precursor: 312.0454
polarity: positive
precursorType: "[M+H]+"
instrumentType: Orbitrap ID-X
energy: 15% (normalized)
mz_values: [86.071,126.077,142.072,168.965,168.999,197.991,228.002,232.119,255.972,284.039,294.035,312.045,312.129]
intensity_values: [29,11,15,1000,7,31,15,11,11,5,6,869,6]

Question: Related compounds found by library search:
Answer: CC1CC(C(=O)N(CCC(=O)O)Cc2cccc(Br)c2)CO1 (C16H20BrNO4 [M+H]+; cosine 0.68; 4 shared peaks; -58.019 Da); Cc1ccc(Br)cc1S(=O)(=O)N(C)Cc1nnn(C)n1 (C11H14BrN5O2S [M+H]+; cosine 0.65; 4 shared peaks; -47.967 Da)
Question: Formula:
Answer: C11H14BrN5O
Question: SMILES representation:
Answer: Cn1nnc(C(O)CNCc2ccc(Br)cc2)n1
Question: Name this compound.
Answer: 2-[(4-bromobenzyl)amino]-1-(2-methyl-2H-tetrazol-5-yl)ethanol
